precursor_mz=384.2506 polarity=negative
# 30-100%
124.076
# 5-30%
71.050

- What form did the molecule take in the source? [M+HCOO]-
- If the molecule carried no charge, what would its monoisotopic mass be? 339.2522
- Determine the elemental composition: C18H33N3O3
- What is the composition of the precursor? C19H34N3O5-
- Substructures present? amide; urea; morpholine
- Proposed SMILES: C1(CCC)CN(C(=O)NC2CCCC(C(=O)NC(C)C)C2)CCO1
- MS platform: Bruker timsTOF Pro 2
- Collision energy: 60 eV
- CCS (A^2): 199.9
